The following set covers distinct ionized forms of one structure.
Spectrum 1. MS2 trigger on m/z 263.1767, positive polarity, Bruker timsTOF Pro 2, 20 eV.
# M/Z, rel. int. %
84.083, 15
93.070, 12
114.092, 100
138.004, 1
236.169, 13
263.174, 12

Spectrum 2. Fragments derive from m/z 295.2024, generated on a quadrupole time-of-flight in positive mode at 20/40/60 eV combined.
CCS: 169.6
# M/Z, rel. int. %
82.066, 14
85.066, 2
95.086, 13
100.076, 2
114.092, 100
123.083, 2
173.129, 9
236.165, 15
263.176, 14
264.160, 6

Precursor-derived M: 294.1956 from 263.1767 as [M+H-CH3OH]+; 294.1951 from 295.2024 as [M+H]+.
Neutral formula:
C16H26N2O3
Q: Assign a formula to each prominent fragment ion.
from the [M+H-CH3OH]+ precursor, 114.092 C6H12NO+, 93.070 C7H9+, 84.083 C5H10N+
What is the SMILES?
CNC(=O)C1(COC)CCCN1C(=O)CC1=CCCCC1
